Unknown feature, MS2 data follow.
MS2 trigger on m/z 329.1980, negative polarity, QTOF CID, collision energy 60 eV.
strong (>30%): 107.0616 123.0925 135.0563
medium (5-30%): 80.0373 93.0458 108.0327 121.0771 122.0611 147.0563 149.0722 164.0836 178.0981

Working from [M-H]-: M = 329.1980 + 1.0073 = 330.2053 Da.
formula_candidates=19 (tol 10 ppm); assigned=C18H26N4O2; error=-0.9 ppm; rdbe=8
The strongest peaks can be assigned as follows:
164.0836 C8H10N3O-, loss of C10H15NO
149.0722 C8H9N2O-, loss of C10H16N2O
135.0563 C7H7N2O-, loss of C11H18N2O
123.0925 C7H11N2-, loss of C11H14N2O2
121.0771 C7H9N2-, loss of C11H16N2O2
108.0327 C5H4N2O-, loss of C13H21N2O
107.0616 C6H7N2-, loss of C12H18N2O2
Q: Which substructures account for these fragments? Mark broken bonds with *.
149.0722 *C(=O)c1c[nH]nc1C(C)(C)C
123.0925 *c1c[nH]nc1C(C)(C)C
121.0771 *c1c[nH]nc1C(C)(C)C
The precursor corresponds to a C18H26N4O2 species with structure COc1c(C)cnc(CN(C)C(=O)c2c[nH]nc2C(C)(C)C)c1C.
